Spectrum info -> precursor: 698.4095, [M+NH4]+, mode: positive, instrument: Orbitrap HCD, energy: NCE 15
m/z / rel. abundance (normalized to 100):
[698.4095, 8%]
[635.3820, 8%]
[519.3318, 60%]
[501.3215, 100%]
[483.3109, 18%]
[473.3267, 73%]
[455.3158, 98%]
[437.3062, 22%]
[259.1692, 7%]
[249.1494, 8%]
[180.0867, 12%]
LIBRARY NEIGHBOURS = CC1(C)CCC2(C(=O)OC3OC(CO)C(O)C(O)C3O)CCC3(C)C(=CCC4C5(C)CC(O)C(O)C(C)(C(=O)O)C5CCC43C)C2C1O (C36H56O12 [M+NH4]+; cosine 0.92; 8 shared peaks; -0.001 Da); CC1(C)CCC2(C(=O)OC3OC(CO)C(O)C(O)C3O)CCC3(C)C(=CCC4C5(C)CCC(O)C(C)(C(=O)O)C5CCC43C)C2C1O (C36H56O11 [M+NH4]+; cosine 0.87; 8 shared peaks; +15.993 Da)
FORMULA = C36H56O12
CLASS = Prenol lipids / Terpene glycosides
SMILES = CC1CCC2(C(=O)OC3OC(CO)C(O)C(O)C3O)CCC3(C)C(=CCC4C5(C)CC(O)C(O)C(C)(C(=O)O)C5CCC43C)C2C1(C)O
NAME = Suavissimoside R1
REPORTED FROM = Rubus rigidus, Rubus ellipticus and 2 more
